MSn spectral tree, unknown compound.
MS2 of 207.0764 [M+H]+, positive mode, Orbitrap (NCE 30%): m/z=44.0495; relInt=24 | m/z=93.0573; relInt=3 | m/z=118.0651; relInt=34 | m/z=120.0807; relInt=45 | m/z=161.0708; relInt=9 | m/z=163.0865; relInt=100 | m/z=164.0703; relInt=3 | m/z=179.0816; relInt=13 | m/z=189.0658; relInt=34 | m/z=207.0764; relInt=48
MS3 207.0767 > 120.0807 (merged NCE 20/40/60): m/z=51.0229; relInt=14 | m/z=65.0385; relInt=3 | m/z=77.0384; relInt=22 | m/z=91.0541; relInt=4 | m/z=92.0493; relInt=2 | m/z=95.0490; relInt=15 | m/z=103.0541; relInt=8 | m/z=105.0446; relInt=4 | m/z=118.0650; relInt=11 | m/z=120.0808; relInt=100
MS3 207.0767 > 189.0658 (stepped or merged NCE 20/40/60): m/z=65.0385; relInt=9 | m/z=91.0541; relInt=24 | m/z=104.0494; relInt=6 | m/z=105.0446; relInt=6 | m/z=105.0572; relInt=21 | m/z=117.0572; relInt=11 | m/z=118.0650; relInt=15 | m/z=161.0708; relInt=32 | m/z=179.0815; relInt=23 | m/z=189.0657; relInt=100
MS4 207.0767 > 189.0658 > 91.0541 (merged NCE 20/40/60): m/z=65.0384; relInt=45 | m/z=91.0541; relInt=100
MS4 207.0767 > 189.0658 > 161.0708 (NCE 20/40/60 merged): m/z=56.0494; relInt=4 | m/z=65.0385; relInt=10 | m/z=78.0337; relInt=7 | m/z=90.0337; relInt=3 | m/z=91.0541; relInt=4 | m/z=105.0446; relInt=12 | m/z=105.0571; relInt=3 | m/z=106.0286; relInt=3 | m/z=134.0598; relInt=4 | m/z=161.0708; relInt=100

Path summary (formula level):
C10H11N2O3+ -(C2HNO3)-> C8H10N+
C10H11N2O3+ -(H2O)-> C10H9N2O2+ -(CO)-> C9H9N2O+
MolecularFormula:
C10H10N2O3
Can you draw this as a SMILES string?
O=C(O)c1ccc(N2CCNC2=O)cc1
